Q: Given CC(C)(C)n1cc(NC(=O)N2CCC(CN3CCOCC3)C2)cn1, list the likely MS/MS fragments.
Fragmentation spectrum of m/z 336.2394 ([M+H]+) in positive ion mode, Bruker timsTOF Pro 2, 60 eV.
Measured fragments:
100.076:999 84.081:80 110.035:79 70.066:34
Collision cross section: 185.4
